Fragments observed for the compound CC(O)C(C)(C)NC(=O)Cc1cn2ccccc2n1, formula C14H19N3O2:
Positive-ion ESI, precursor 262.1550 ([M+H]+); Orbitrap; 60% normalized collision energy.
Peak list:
45.033 3 C2H5O+
69.070 8 C5H9+
87.080 2 C5H11O+
105.045 8
131.060 100 C8H7N2+
158.071 8 C9H8N3+
159.055 5 C9H7N2O+
